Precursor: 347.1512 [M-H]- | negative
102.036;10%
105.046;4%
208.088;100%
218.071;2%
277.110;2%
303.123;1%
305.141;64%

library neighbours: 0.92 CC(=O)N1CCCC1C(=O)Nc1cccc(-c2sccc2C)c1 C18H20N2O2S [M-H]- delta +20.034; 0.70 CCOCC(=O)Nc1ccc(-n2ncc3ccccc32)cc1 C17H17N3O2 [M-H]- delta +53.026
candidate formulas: C16H25FO7 (+0.1 ppm), C20H20N4O2 (-0.4 ppm), C10H26F2N6OS2 (+2.1 ppm), C11H26ClFN4O5 (+2.6 ppm); 57 CHNOPSFCl formulas within 10 ppm
formula: C20H20N4O2
rdbe: 13
smiles: CC(=O)N1CCCC1C(=O)Nc1ccc(-n2ncc3ccccc32)cc1
instrument: Bruker timsTOF Pro 2
collision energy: 40 eV
ccs: 194.0
